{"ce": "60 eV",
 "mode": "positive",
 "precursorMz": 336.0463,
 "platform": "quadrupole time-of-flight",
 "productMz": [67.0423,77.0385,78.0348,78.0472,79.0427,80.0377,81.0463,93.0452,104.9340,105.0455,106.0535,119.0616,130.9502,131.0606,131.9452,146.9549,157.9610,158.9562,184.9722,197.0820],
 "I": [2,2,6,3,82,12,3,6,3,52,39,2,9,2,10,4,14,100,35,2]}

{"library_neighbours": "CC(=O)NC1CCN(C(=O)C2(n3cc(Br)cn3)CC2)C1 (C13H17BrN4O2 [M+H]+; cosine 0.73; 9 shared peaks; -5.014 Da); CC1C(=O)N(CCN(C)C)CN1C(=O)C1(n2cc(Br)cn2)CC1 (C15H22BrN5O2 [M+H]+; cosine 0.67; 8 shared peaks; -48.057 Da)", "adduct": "[M+H]+", "formula": "C13H14BrN5O", "smiles": "CN(Cc1cnccn1)C(=O)C1(n2cc(Br)cn2)CC1", "name": "1-(4-bromo-1H-pyrazol-1-yl)-N-methyl-N-[(pyrazin-2-yl)methyl]cyclopropane-1-carboxamide"}
